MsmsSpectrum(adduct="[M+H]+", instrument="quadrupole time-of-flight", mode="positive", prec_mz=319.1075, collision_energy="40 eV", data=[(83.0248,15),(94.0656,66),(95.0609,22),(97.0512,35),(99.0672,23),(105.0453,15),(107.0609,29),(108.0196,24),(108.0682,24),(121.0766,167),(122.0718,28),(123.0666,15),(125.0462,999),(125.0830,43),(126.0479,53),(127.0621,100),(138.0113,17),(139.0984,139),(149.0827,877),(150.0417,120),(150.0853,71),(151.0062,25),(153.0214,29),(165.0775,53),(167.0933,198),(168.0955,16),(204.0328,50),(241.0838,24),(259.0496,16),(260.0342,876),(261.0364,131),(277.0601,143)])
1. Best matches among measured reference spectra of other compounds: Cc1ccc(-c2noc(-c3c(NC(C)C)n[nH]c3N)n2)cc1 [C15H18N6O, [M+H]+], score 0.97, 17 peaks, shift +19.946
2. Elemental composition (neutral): C14H15ClN6O
3. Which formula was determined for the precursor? C14H16ClN6O+
4. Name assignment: 4-[3-(4-chlorophenyl)-1,2,4-oxadiazol-5-yl]-N3-(propan-2-yl)-1H-pyrazole-3,5-diamine
5. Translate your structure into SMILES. CC(C)Nc1n[nH]c(N)c1-c1nc(-c2ccc(Cl)cc2)no1
